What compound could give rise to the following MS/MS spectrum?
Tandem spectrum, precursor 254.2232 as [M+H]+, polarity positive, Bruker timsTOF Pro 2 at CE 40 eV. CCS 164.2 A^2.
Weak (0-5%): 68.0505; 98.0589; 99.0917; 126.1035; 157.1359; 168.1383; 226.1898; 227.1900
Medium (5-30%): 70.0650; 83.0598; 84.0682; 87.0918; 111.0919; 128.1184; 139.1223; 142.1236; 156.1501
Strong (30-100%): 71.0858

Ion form [M+H]+; neutral M computed as 254.2232 - 1.0073 = 253.2159.
Against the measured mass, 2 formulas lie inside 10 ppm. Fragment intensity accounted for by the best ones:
C14H27N3O +2.0 ppm, 98%
C7H24FN9 +8.1 ppm, 61%
C14H27N3O accounts for m/z 142.1236 as C8H16NO+, something the runner-up C7H24FN9 cannot do.
Scoring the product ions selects C14H27N3O (mass error +2.0 ppm, RDBE 3).
Proposed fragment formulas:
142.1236 C8H16NO+, loss of C6H12N2
128.1184 C6H14N3+, loss of C8H14O
111.0919 C6H11N2+, loss of C8H17NO
87.0918 C4H11N2+, loss of C10H17NO
71.0858 C5H11+, loss of C9H17N3O
Portions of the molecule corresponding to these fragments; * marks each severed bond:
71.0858 *C(C)(C)CC
Solution: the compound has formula C14H27N3O and SMILES CCC(C)(C)C(=O)N1CCN(C2CCNC2)CC1.
